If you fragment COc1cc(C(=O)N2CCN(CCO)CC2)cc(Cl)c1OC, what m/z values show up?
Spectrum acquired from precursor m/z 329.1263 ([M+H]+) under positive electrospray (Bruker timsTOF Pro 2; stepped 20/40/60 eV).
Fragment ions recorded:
Peak m/z;abundance;Ion
77.039;9;C6H5+
100.008;4;
108.058;9;
111.001;6;C6H4Cl+
113.108;8;C6H13N2+
121.029;4;C7H5O2+
125.988;4;C6H3ClO+
128.003;6;C6H5ClO+
136.053;4;
154.990;8;C7H4ClO2+
155.998;14;C7H5ClO2+
171.021;6;C8H8ClO2+
199.016;100;C9H8ClO3+
329.127;30;C15H22ClN2O4+
CCS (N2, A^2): 185.0
